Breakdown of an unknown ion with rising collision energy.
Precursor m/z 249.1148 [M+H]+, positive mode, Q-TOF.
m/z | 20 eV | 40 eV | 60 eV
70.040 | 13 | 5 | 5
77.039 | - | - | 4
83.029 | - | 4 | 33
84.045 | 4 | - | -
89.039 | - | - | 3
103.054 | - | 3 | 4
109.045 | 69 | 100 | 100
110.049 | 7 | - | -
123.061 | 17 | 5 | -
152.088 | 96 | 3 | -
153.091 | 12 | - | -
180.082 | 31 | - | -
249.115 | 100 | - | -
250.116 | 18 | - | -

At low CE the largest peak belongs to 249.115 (C12H14FN4O+); by high CE, 109.045 (C7H6F+) is largest.
fragments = 180.082 C10H11FNO+; 152.088 C9H11FN+; 109.045 C7H6F+; 70.040 C2H4N3+
formula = C12H13FN4O
smiles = CC(C(=O)NCc1ccccc1F)n1cncn1
name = N-[(2-fluorophenyl)methyl]-2-(1H-1,2,4-triazol-1-yl)propanamide
